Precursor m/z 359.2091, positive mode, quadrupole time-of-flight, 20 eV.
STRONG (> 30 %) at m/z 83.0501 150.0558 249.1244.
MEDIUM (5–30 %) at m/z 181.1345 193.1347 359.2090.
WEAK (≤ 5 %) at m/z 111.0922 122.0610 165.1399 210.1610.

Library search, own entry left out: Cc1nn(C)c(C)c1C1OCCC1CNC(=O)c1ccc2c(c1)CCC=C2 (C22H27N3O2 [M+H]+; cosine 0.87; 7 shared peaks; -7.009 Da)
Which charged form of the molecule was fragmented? [M+H]+
Proposed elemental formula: C19H26N4O3
Enter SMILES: Cc1ccn(CC(=O)NCC2CCOC2c2c(C)nn(C)c2C)c(=O)c1
